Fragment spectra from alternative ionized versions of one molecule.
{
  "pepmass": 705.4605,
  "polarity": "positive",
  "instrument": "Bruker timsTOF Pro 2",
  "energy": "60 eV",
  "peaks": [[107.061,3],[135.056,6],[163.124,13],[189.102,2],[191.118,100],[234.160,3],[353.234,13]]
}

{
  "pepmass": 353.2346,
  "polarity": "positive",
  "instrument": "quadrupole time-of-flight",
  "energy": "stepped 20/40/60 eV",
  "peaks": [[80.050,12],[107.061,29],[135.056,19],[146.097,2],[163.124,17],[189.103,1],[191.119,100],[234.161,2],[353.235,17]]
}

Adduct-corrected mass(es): 352.2266 from 705.4605 as [2M+H]+; 352.2273 from 353.2346 as [M+H]+.
Formula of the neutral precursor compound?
C21H28N4O
Note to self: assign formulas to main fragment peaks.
from the [M+H]+ precursor, 191.119 C11H15N2O+, 163.124 C10H15N2+, 135.056 C7H7N2O+, 107.061 C6H7N2+
Elucidated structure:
CC(C)Cn1ncc(C(=O)N2CCN(C)c3ccccc3C2)c1C1CC1
Best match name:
4-[5-cyclopropyl-1-(2-methylpropyl)-1H-pyrazole-4-carbonyl]-1-methyl-2,3,4,5-tetrahydro-1H-1,4-benzodiazepine
